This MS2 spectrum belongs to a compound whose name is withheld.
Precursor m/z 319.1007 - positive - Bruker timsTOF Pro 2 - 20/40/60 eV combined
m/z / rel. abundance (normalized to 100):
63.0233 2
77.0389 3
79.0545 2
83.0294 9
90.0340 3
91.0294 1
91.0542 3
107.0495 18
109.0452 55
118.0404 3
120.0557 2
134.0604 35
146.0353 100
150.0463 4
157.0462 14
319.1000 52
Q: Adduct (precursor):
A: [M+H]+
Q: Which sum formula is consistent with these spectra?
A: C15H12F2N4O2
Q: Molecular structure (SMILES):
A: O=C(NCc1ccccc1OC(F)F)c1cnn2ncccc12
